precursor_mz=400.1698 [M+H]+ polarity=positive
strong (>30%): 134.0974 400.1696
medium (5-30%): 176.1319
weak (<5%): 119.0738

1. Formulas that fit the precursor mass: C17H28ClF2NO5 (+0.3 ppm), C18H26FN3O4S (-0.7 ppm), C21H25N3O3S (+2.2 ppm), C16H32Cl2N3O2P (+4.0 ppm), C12H27Cl2N9O2 (-9.9 ppm); 108 CHNOPSFCl formulas within 10 ppm
2. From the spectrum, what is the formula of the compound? C21H25N3O3S
3. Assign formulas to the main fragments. 176.1319 C11H16N2+, 134.0974 C9H12N+
4. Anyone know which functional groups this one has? lactam; aniline nitrogen; sulfonamide; benzene ring; piperazine
5. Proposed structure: Cc1cccc(N2CCN(S(=O)(=O)c3ccc4c(c3)CCCC(=O)N4)CC2)c1
6. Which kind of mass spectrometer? Bruker timsTOF Pro 2
7. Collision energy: stepped 20/40/60 eV
8. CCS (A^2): 202.9
